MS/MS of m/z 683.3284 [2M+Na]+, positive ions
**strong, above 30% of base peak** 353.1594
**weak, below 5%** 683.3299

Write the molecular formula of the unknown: C17H22N4O3. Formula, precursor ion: C34H44N8NaO6+. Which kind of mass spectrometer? Bruker timsTOF Pro 2. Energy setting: 20 eV. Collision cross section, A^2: 271.2.
